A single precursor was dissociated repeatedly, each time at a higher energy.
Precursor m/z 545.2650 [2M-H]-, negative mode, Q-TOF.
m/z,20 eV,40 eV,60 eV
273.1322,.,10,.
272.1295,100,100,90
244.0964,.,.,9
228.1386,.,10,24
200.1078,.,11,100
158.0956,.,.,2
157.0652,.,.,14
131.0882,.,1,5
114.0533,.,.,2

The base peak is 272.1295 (C16H18NO3-) when the collision energy is low and 200.1078 (C13H14NO-) when it is high.
Give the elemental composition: C16H19NO3
Propose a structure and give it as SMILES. Cc1ccccc1C1CC1C(=O)NC1(C(=O)O)CCC1
